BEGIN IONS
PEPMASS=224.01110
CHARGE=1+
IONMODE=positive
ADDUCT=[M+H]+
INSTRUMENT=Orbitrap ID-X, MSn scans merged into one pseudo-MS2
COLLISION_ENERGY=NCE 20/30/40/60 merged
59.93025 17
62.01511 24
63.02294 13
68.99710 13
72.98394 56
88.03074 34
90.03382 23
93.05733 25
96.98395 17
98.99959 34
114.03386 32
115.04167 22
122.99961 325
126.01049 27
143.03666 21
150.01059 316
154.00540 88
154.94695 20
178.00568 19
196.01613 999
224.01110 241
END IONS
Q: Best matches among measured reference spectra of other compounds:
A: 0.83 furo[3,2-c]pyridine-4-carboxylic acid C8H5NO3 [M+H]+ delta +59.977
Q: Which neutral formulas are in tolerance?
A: C10H6ClNO3 (+0.9 ppm), C9H6NO4P (+1.7 ppm), C5H7Cl2N5O (+4.7 ppm); 12 CHNOPSFCl formulas within 5 ppm
Q: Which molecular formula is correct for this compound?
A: C10H6ClNO3
Q: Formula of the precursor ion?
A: C10H7ClNO3+
Q: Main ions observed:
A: 196.01613 C9H7ClNO2+; 150.01059 C8H5ClN+; 114.03386 C8H4N+
Q: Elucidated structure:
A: O=C(O)c1cc(=O)c2ccc(Cl)cc2[nH]1
Q: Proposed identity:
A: 7-Chlorokynurenic acid
